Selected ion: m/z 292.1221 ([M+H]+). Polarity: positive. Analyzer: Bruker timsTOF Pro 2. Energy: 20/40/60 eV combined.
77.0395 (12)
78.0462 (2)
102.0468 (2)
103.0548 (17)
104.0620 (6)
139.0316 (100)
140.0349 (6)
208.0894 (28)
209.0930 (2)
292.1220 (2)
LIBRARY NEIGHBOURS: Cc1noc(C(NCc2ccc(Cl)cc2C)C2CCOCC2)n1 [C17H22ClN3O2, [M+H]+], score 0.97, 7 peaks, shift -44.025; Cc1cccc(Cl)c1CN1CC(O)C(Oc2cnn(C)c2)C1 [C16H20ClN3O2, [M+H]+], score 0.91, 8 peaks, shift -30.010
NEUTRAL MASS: 291.1138
FORMULA: C15H18ClN3O
FRAGMENTS: 208.0894 C12H15ClN+; 139.0316 C8H8Cl+; 103.0548 C8H7+; 77.0395 C6H5+
SMILES: C(NC1(c2noc(C)n2)CCC1)c1ccc(C)c(Cl)c1
